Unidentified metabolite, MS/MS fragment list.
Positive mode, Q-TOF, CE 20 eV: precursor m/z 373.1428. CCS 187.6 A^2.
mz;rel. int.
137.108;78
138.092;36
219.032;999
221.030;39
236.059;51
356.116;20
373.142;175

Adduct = [M+H]+
Formula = C19H21ClN4O2
Smiles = Cn1cc(C(=O)NC2CCC(=O)NC2C2CC2)c(-c2ccccc2Cl)n1
